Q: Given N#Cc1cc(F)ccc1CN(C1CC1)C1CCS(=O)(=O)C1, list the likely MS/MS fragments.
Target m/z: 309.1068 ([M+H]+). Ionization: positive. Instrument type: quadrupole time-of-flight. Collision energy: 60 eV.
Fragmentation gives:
134.0408:100[C8H5FN+] 108.0277:12 107.0300:61[C7H4F+] 83.0300:3 82.0659:4[C5H8N+]
Collision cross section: 164.6
